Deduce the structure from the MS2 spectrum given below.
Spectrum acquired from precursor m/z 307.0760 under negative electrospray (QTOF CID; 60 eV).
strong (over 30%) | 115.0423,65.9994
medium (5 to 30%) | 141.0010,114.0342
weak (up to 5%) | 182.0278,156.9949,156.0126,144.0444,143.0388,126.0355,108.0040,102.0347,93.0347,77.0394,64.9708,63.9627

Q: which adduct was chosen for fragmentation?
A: [M-H]-
Q: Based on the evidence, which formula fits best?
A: C14H16N2O4S
Q: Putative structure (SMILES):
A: CC1COCCN1S(=O)(=O)c1ccccc1-c1ccno1
